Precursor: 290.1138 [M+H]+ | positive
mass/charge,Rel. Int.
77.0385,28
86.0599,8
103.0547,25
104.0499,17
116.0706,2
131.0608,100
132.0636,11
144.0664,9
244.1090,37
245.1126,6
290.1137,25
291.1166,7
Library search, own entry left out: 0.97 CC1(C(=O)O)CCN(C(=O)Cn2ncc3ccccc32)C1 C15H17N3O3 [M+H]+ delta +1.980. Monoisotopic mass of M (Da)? 289.1063. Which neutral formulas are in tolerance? C14H15N3O4 (+0.9 ppm), C7H21ClN5O3P (-1.8 ppm), C10H22F2NO2PS (-4.0 ppm); 32 CHNOPSFCl formulas within 10 ppm. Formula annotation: C14H15N3O4. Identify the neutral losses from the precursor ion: CH2O2 (formic acid (or H2O + CO)) to 244.1090. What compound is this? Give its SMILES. O=C(O)C1COCCN1C(=O)Cn1ncc2ccccc21. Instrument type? Bruker timsTOF Pro 2. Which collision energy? stepped 20/40/60 eV. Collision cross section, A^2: 163.8.
